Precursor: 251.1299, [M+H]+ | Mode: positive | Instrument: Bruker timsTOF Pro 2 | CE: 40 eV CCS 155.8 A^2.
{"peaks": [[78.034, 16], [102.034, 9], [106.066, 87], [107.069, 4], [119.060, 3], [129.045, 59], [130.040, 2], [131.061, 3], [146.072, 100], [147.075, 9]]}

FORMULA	C15H14N4
FRAGMENTS	146.072 C8H8N3+, 129.045 C8H5N2+, 106.066 C7H8N+, 102.034 C7H4N+, 78.034 C5H4N+
RDBE	11
GROUPS	benzene ring, pyridine, pyrimidine
SMILES	CC(Nc1ncnc2ccccc12)c1ccccn1
